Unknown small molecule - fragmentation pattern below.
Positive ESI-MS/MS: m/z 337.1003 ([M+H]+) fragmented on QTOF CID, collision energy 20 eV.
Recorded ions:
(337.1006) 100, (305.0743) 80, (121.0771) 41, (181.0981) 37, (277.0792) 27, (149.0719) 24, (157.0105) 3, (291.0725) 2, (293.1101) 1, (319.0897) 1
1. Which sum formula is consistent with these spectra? C16H14F2N2O4
2. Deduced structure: COC(=O)N(C)c1ccc(NC(=O)c2c(O)cc(F)cc2F)cc1
3. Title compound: methyl N-[4-(2,4-difluoro-6-hydroxybenzamido)phenyl]-N-methylcarbamate
